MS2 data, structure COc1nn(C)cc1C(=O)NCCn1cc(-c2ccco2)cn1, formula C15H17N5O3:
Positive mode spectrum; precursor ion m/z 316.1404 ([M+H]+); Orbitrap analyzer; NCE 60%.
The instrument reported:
71.060/0.110
138.066/0.051
139.050/1.000
182.093/0.129
